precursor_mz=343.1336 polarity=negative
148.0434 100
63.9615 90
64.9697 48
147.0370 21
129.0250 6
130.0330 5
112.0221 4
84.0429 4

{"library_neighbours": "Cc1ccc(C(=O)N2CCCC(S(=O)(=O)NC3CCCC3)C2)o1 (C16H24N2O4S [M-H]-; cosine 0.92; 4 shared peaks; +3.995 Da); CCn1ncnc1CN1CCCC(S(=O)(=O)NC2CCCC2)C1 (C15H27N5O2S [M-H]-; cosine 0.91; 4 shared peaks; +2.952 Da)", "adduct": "[M-H]-", "formula": "C15H24N2O5S", "fragments": "148.0434 C5H10NO2S-; 64.9697 HO2S-; 63.9615 O2S-", "name": "1-[3-(cyclopentylsulfamoyl)piperidine-1-carbonyl]cyclopropane-1-carboxylic acid", "smiles": "O=C(O)C1(C(=O)N2CCCC(S(=O)(=O)NC3CCCC3)C2)CC1", "instrument": "Bruker timsTOF Pro 2", "collision_energy": "60 eV", "ccs": "175.7"}
